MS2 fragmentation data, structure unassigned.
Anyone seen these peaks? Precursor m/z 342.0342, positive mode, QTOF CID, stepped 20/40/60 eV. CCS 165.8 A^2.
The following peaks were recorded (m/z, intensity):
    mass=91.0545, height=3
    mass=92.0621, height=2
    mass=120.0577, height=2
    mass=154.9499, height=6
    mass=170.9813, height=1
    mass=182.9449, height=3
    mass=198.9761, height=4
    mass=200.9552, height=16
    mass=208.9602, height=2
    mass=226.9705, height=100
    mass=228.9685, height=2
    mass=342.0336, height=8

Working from [M+H]+: M = 342.0342 - 1.0073 = 341.0269 Da.
Allowing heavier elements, C14H16BrNO4 fits at +1.9 ppm (RDBE 7).
Explaining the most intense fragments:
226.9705 C9H8BrO2+, loss of C5H9NO2
200.9552 C7H6BrO2+, loss of C7H11NO2
198.9761 C8H8BrO+, loss of C6H9NO3
182.9449 C7H4BrO+, loss of C7H13NO3
154.9499 C6H4Br+, loss of C8H13NO4
Best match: O=C(O)C1CCN(Cc2cc3c(cc2Br)OCCO3)C1 [C14H16BrNO4]
